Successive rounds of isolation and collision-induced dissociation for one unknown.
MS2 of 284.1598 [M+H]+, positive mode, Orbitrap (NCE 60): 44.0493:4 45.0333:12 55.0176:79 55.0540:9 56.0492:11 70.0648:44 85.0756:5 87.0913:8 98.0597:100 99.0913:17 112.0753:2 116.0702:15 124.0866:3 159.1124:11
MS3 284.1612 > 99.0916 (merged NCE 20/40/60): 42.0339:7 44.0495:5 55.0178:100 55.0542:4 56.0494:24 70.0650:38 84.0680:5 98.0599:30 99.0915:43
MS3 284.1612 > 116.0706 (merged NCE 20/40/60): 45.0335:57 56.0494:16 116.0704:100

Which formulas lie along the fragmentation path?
C13H22N3O4+ -(C8H11NO4)-> C5H11N2+
C13H22N3O4+ -(C8H12N2O2)-> C5H10NO2+
Formula	C13H21N3O4
Smiles	COCC(=O)N1CCN(C(=O)C2CCCC(=O)N2)CC1
